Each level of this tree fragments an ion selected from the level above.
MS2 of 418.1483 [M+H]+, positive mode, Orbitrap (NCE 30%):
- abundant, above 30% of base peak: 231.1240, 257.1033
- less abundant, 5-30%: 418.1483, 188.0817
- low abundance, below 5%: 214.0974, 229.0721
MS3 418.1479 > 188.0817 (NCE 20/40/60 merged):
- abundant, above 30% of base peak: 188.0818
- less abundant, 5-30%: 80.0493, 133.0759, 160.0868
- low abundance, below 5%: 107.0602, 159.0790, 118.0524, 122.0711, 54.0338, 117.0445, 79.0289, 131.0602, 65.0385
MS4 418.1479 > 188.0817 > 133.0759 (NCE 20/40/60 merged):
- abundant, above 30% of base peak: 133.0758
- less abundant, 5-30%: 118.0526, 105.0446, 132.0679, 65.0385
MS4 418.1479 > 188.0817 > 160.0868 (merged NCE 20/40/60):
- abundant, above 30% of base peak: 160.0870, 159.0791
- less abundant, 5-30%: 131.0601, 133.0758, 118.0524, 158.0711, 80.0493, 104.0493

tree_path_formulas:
C20H19F3N5O2+ -(C10H9F3N2O)-> C10H10N3O+ -(C2HNO)-> C8H9N2+
C20H19F3N5O2+ -(C10H9F3N2O)-> C10H10N3O+ -(CO)-> C9H10N3+
Which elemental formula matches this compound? C20H18F3N5O2. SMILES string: O=C(Nc1ccc(C(F)(F)F)cc1)N1CCN(c2ccc(-c3ccco3)nn2)CC1.
